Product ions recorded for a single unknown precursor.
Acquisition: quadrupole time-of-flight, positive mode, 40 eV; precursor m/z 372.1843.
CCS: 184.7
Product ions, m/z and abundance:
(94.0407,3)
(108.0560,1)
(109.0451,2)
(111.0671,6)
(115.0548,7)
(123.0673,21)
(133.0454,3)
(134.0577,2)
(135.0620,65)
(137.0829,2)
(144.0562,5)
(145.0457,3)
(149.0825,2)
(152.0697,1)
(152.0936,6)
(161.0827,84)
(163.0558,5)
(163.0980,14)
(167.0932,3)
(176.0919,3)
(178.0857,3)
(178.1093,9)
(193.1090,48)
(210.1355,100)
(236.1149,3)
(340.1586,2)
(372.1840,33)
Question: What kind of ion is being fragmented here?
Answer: [M+H]+
Question: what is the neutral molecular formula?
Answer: C19H22FN5O2
Question: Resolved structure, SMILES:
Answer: COC1CN(c2ccnc(N)n2)CC1NC(=O)CC=Cc1ccccc1F
